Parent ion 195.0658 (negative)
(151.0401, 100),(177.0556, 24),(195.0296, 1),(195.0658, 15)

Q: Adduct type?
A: [M-H]-
Q: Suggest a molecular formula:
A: C10H12O4
Q: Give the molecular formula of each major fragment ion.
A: 177.0556 C10H9O3-, 151.0401 C8H7O3-
Q: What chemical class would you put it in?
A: Carbonyl compounds
Q: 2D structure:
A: CC(O)CC(=O)c1cc(O)ccc1O
Q: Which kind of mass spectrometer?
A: Orbitrap ID-X
Q: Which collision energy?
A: 15% (normalized)
